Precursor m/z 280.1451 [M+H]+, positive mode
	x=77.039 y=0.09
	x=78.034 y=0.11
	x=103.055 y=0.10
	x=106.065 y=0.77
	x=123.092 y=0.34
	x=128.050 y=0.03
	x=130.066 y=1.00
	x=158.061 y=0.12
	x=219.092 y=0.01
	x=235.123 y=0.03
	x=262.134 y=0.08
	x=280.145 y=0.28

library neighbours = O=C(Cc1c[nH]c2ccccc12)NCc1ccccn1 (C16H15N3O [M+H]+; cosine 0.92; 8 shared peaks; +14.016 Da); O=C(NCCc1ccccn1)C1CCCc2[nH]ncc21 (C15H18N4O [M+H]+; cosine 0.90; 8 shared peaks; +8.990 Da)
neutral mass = 279.1372
candidate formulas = C17H17N3O (+2.4 ppm), C7H18FN9S (-4.2 ppm), C11H19F2N3O3 (-5.8 ppm), C12H17F4N3 (+7.0 ppm), C14H21N3OS (-9.7 ppm); 15 CHNOPSFCl formulas within 10 ppm
formula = C17H17N3O
precursor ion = C17H18N3O+
fragments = 130.066 C9H8N+; 123.092 C7H11N2+; 106.065 C7H8N+
smiles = CC(NC(=O)Cc1c[nH]c2ccccc12)c1ccccn1
name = 2-(1H-indol-3-yl)-N-[1-(pyridin-2-yl)ethyl]acetamide
instrument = Bruker timsTOF Pro 2
collision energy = 20/40/60 eV combined
ccs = 164.5
